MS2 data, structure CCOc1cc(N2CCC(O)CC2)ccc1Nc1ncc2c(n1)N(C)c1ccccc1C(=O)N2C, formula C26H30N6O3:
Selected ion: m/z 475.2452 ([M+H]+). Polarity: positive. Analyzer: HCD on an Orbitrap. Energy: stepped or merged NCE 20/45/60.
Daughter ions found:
[134.0600,0.10] (C8H8NO+),
[206.1179,0.05] (C12H16NO2+),
[214.0980,0.18] (C12H12N3O+),
[220.1339,0.05] (C13H18NO2+),
[221.1416,0.10] (C13H19NO2+),
[345.1471,0.10] (C19H17N6O+),
[390.1822,0.09],
[400.1783,0.06] (C23H22N5O2+),
[417.2055,0.13] (C23H25N6O2+),
[429.2056,0.06] (C24H25N6O2+),
[446.2075,0.13] (C24H26N6O3+),
[475.2454,1.00] (C26H31N6O3+)
